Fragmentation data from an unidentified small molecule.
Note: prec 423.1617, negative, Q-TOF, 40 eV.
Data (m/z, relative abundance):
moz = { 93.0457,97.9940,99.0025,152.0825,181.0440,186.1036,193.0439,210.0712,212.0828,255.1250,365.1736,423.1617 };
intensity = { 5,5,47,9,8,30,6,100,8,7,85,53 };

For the [M-H]- case the neutral comes to 423.1617 + 1.0073 = 424.1690 Da.
Accurate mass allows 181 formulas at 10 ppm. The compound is C21H24N6O2S (+2.0 ppm, 13 rings plus double bonds).
Peak-by-peak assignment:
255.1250 C14H15N4O-, loss of C7H8N2OS
212.0828 C12H10N3O-, loss of C9H13N3OS
210.0712 C9H12N3OS-, loss of C12H11N3O
193.0439 C9H9N2OS-, loss of C12H14N4O
186.1036 C11H12N3-, loss of C10H11N3O2S
181.0440 C8H9N2OS-, loss of C13H14N4O
152.0825 C7H10N3O-, loss of C14H13N3OS
99.0025 C3H3N2S-, loss of C18H20N4O2
97.9940 C3H2N2S-, loss of C18H21N4O2
The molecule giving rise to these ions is CC(C)c1c(C(=O)N2CCCC(C(=O)Nc3nccs3)C2)cnn1-c1ccccn1 (C21H24N6O2S).
